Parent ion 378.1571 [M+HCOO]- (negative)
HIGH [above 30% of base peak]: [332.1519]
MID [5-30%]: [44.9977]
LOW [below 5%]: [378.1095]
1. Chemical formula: C19H19N5O
2. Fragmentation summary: 332.1519 C19H18N5O-
3. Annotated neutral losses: CH2O2 (formic acid from the adduct) to 332.1519
4. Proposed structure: Cc1cncc(CCC(=O)Nc2ccc(Nc3ncccn3)cc2)c1
5. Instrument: Orbitrap ID-X
6. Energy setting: 20% (normalized)
